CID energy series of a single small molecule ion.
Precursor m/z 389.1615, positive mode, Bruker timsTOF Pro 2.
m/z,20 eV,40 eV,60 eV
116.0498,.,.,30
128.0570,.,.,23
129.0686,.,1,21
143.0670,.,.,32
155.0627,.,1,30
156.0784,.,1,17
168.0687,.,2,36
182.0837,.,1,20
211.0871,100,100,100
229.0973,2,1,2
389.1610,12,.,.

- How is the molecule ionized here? [M+H]+
- Which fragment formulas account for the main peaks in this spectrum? 211.0871 C13H11N2O+, 182.0837 C12H10N2+, 168.0687 C11H8N2+, 155.0627 C10H7N2+, 116.0498 C8H6N+
- Formula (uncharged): C22H20N4O3
- SMILES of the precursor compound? CC1Oc2ccc(NC(=O)c3cc(C4CC4)nn3-c3ccccc3)cc2NC1=O
